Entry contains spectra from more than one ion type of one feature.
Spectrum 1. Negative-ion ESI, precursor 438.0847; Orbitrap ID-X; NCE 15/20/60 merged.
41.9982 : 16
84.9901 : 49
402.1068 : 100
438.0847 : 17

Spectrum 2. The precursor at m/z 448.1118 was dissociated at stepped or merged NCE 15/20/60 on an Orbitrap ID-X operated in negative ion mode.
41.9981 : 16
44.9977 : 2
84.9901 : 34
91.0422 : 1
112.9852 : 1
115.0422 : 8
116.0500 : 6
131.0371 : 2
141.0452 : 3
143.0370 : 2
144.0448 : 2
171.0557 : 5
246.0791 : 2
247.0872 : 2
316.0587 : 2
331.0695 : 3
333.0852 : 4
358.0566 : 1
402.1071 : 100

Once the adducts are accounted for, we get 403.1153 from 438.0847 as [M+Cl]-; 403.1136 from 448.1118 as [M+HCOO]-.
Q: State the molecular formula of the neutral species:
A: C20H16F3N3O3
Q: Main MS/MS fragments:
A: from the [M+Cl]- precursor, 402.1068 C20H15F3N3O3-, 84.9901 CF3O-, 41.9982 CNO-
Q: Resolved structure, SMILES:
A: O=C1NCCN(C(=O)c2ccc3cc[nH]c3c2)C1c1ccc(OC(F)(F)F)cc1
